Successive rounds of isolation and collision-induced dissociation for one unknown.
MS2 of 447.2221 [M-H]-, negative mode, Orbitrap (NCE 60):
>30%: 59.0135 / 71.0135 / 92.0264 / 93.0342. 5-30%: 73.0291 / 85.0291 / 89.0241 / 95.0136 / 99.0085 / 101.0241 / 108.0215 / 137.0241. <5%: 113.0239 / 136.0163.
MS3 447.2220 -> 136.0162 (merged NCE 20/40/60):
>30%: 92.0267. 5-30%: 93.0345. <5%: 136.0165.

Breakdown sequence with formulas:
C21H35O10- -(C14H31O7)-> C7H4O3-
formula	C21H36O10
class	Terpene glycosides
smiles	CC(C)=CCCC(C)=CCOC1OC(COC2OCC(O)(CO)C2O)C(O)C(O)C1O
main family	Hypoxidaceae
